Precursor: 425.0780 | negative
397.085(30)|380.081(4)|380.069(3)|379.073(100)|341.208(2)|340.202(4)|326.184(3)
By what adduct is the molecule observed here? [M+HCOO]-
Exact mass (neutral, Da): 380.0807
Possible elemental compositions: C23H18ClFS (-1.0 ppm), C17H18Cl2N4O2 (-2.3 ppm), C17H23Cl2FO2S (+4.8 ppm), C23H12F4O (-6.9 ppm), C15H14ClF5N4 (-7.7 ppm); 178 CHNOPSFCl formulas within 10 ppm
Provide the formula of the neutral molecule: C17H18Cl2N4O2
Annotated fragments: 380.081 C17H18Cl2N4O2-, 379.073 C17H17Cl2N4O2-
Proposed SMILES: c1(N2CCCC(NC(=O)c3cc4n(n3)CCO4)C2)ccc(Cl)cc1Cl
Which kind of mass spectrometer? Bruker timsTOF Pro 2
Energy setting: 20 eV
Collision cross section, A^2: 208.2
